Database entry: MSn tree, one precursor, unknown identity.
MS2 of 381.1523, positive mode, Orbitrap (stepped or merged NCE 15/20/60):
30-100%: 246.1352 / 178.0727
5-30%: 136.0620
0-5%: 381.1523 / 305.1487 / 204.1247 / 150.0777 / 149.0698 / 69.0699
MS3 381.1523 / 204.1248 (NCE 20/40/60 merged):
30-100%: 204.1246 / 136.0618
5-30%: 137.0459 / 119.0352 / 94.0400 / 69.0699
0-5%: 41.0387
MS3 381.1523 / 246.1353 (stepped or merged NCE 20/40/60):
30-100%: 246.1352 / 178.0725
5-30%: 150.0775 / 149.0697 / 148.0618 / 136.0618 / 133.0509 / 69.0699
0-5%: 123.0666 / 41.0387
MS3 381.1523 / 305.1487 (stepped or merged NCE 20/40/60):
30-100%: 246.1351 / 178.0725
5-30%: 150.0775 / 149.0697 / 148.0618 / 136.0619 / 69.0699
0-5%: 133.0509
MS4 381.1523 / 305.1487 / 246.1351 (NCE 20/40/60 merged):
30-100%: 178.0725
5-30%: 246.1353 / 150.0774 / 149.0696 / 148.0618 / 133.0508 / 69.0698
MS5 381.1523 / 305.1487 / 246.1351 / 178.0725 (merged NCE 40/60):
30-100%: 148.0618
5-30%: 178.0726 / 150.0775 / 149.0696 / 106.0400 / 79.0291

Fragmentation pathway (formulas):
C15H21N6O6+, minus C5H7NO6 gives C10H14N5+
C15H21N6O6+, minus C3H5NO5 gives C12H16N5O+
C15H21N6O6+, minus CH2NO3 gives C14H19N5O3+, minus C2H3O2 gives C12H16N5O+, minus C5H8 gives C7H8N5O+
Which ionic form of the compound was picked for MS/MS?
[M+H]+
Molecular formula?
C15H20N6O6
Compound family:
Nucleosides, nucleotides, and analogues > Purine nucleosides
Predicted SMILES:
O=[N+]([O-])OCC1OC(n2cnc3c(NC4CCCC4)ncnc32)C(O)C1O
Putative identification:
Trabodenoson
